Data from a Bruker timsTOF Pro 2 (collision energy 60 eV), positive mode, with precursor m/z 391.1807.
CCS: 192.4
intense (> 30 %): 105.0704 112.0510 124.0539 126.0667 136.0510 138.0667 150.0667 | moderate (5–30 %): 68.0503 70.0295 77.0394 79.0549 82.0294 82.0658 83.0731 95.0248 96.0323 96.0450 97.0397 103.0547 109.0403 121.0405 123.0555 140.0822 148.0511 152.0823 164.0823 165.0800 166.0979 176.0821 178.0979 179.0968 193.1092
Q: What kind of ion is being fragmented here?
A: [M+H]+
Q: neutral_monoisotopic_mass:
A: 390.1726
Q: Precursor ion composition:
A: C19H27N4O3S+
Q: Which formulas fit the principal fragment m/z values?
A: 152.0823 C7H10N3O+; 150.0667 C7H8N3O+; 138.0667 C6H8N3O+; 136.0510 C6H6N3O+; 105.0704 C8H9+
Q: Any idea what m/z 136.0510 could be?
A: C6H6N3O+
Q: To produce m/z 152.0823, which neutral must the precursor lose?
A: C12H17NO2S
Q: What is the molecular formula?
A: C19H26N4O3S
Q: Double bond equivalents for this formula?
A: 9
Q: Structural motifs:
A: aniline nitrogen; sulfonamide; benzene ring; pyrimidine
Q: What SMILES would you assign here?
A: CCOc1ccnc(N2CCCN(S(=O)(=O)c3ccc(C)c(C)c3)CC2)n1
